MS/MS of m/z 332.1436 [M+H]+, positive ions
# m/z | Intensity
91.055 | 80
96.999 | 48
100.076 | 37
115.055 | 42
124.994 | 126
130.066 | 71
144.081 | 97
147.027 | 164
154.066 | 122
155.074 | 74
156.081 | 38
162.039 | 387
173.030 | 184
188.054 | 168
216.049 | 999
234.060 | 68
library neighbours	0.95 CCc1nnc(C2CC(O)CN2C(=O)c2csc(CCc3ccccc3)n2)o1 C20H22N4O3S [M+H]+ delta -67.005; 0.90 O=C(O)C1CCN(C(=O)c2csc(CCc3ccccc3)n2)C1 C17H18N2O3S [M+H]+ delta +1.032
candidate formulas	C15H15F2N7 (+1.9 ppm), C17H21N3O2S (+2.6 ppm), C14H19F2N3O4 (+5.9 ppm), C12H21F4N3OS (+6.6 ppm); 55 CHNOPSFCl formulas within 10 ppm
formula	C17H21N3O2S
fragments	216.049 C12H10NOS+; 188.054 C11H10NS+; 124.994 C5H3NOS+; 100.076 C5H10NO+; 96.999 C4H3NS+; 91.055 C7H7+
diagnostic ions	91.055 = benzyl/tropylium
groups	amide, benzene ring, thiazole
smiles	CN(C)C(=O)CCNC(=O)c1csc(CCc2ccccc2)n1
instrument	Bruker timsTOF Pro 2
collision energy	60 eV
ccs	180.8
